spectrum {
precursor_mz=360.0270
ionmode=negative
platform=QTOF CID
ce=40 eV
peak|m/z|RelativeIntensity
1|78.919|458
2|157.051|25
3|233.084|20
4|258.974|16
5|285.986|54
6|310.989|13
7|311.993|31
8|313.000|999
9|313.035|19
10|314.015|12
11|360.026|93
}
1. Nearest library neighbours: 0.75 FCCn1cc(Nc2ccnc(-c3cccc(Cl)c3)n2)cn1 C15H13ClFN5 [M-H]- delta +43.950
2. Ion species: [M-H]-
3. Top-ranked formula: C15H13BrFN5
4. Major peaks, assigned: 313.000 C13H8BrN5-, 78.919 Br-
5. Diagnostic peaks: 78.919 = bromide
6. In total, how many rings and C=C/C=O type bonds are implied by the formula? 11
7. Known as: 2-(4-bromophenyl)-N-[1-(2-fluoroethyl)-1H-pyrazol-4-yl]pyrimidin-4-amine
8. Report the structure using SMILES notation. FCCn1cc(Nc2ccnc(-c3ccc(Br)cc3)n2)cn1
